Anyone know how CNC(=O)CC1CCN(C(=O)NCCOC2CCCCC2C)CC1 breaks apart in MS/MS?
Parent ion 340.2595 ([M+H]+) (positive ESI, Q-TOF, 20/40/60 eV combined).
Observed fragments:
{"mz_array": [244.1664, 226.1556, 183.1133, 126.0919, 140.1074, 340.2603, 157.1341, 82.0659, 227.1482, 83.0864, 152.0710, 195.1134], "intensity_array": [1000, 621, 540, 536, 302, 300, 283, 211, 153, 117, 64, 62]}
